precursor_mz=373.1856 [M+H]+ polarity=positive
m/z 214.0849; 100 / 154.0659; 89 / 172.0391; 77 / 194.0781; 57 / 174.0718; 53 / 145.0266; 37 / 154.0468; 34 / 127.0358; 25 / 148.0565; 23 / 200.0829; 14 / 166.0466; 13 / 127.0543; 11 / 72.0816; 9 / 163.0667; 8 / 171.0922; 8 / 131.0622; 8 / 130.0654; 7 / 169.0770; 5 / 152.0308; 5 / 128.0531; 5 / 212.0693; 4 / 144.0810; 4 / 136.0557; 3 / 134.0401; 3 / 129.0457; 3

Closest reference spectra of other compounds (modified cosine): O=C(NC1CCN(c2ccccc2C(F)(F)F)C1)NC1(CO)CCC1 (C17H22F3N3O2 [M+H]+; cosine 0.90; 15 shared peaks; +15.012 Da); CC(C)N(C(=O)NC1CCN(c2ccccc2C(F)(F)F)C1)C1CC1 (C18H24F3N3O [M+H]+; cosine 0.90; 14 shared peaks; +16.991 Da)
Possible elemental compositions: C16H28ClF3N2O2 (-2.2 ppm), C17H23F3N4O2 (+2.7 ppm), C17H26F2N4OS (-3.3 ppm), C14H24N6O6 (+7.0 ppm); 73 CHNOPSFCl formulas within 10 ppm
What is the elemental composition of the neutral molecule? C17H23F3N4O2
Which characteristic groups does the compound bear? amide; aniline nitrogen; urea; benzene ring; pyrrolidine; trifluoromethyl
Title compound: (2R)-2-(carbamoylamino)-N-{1-[2-(trifluoromethyl)phenyl]pyrrolidin-3-yl}pentanamide
Deduced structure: C(F)(F)(F)c1ccccc1N1CCC(NC(=O)C(CCC)NC(N)=O)C1
Which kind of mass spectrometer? Bruker timsTOF Pro 2
Which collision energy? 60 eV
Collision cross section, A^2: 182.5
